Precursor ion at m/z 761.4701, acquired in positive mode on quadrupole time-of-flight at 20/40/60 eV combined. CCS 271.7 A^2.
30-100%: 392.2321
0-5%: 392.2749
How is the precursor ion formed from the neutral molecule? [2M+Na]+
Empirical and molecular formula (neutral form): C22H31N3O2
